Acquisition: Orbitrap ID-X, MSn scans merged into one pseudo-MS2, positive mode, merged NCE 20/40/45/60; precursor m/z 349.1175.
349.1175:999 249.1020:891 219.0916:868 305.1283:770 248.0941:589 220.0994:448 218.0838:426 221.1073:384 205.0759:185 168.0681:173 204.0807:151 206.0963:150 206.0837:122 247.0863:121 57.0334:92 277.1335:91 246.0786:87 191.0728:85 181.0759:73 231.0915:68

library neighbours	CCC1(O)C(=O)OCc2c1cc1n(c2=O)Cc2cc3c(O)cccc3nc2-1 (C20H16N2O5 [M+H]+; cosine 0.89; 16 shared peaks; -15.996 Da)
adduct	[M+H]+
neutral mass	348.1110
formula	C20H16N2O4
fragments	305.1283 C19H17N2O2+, 249.1020 C16H13N2O+, 248.0941 C16H12N2O+, 220.0994 C15H12N2+, 219.0916 C15H11N2+
neutral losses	CO2 (carbon dioxide) to 305.1283
class	Alkaloids and derivatives > Camptothecins
np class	Alkaloids > Tryptophan alkaloids
smiles	c12cc3ccccc3nc1-c1cc3c(c(=O)n1C2)COC(=O)C3(O)CC
name	camptothecin
reported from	Camptotheca acuminata, Nothapodytes nimmoniana, Ophiorrhiza pumila and others
